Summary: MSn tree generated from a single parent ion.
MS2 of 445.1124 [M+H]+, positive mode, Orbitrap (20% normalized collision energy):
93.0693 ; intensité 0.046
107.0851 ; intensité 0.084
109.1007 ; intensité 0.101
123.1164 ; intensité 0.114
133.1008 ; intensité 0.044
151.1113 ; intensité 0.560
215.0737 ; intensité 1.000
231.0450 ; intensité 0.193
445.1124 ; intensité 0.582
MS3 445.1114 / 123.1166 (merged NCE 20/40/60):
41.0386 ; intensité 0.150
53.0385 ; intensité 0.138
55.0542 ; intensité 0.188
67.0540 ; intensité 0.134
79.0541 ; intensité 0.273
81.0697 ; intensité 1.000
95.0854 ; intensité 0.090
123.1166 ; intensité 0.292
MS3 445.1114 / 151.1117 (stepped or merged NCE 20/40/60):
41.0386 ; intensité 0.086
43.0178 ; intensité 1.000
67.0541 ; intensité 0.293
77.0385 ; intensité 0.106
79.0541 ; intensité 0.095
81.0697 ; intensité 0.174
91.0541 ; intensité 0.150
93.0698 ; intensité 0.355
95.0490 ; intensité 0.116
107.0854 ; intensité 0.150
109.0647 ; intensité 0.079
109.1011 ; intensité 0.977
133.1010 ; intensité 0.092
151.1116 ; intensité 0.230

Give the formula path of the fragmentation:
C20H27Cl2N2O3S+, minus C11H12Cl2N2O3S gives C9H15+
C20H27Cl2N2O3S+, minus C10H12Cl2N2O2S gives C10H15O+
formula: C20H26Cl2N2O3S
smiles: CC1(C)C2CCC1(CS(=O)(=O)N1CCN(c3cc(Cl)ccc3Cl)CC1)C(=O)C2
